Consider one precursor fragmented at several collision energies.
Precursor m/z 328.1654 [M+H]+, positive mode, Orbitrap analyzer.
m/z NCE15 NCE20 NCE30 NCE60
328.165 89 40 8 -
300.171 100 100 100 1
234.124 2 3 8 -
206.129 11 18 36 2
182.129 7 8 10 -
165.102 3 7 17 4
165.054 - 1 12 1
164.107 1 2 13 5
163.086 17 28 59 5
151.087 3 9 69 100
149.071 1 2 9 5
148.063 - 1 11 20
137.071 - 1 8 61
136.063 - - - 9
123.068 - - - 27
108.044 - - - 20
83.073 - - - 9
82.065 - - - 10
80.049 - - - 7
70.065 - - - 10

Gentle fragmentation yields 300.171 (C17H22N3O2+) as the main ion, while stronger fragmentation makes 151.087 (C8H11N2O+) the main ion.
formula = C18H21N3O3
smiles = COc1cc(N2CCN(CCOc3ccccc3)CC2=O)ccn1
